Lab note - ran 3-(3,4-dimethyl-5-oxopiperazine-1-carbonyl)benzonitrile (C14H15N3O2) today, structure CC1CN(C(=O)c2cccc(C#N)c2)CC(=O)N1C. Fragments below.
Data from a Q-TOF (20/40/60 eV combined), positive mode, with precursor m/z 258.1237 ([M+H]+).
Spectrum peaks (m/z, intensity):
Big peaks: m/z 130.0293; 102.0341
Mid-size peaks: m/z 258.1250; 201.1028; 75.0229; 72.0811
Small peaks: m/z 111.0920; 76.0184; 74.0157
Ion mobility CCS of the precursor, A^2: 165.8
